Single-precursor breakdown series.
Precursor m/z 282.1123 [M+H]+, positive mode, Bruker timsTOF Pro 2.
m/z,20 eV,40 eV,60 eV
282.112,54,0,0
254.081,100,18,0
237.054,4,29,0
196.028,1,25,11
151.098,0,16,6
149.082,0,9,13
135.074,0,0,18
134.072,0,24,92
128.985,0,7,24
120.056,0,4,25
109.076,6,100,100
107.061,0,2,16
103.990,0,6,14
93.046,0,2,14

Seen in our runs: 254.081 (C10H13ClN5O+) tops the low-energy scan, 109.076 (C6H9N2+) tops the high-energy scan.
What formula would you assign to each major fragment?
254.081 C10H13ClN5O+; 237.054 C10H10ClN4O+; 128.985 C4H2ClN2O+; 120.056 C6H6N3+; 109.076 C6H9N2+; 107.061 C6H7N2+; 93.046 C5H5N2+
What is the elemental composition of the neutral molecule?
C12H16ClN5O
Tentative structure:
c1(Nc2ncc(Cl)c(OCC)n2)c(C)nn(C)c1C
